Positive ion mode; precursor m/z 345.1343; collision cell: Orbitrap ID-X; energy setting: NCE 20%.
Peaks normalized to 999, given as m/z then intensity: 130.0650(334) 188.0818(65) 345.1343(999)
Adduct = [M+H]+
Fragments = 188.0818 C10H10N3O+; 130.0650 C9H8N+
Diagnostic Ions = 130.0650 = indolylmethyl (quinolinium)
Formula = C20H16N4O2
Rdbe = 15
Name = 2-ETHYL-5-{5-[(1H-INDOL-3-YL)METHYL]-1,2,4-OXADIAZOL-3-YL}-1,3-BENZOXAZOLE
Smiles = CCc1nc2cc(-c3noc(Cc4c[nH]c5ccccc45)n3)ccc2o1
